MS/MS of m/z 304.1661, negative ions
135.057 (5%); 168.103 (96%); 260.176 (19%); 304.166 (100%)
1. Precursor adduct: [M-H]-
2. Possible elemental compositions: C10H24N7O2P (+1.5 ppm), C16H23N3O3 (-1.9 ppm), C14H22F3N3O (+6.2 ppm), C14H28NO4P (-7.3 ppm); 16 CHNOPSFCl formulas within 10 ppm
3. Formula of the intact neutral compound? C16H23N3O3
4. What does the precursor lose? CO2 (carbon dioxide) to 260.176
5. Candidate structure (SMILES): Cc1cc(C)n(CC(=O)N2C(C(=O)O)CC3CCCCC32)n1
6. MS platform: Bruker timsTOF Pro 2
7. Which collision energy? 20 eV
8. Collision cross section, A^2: 178.2
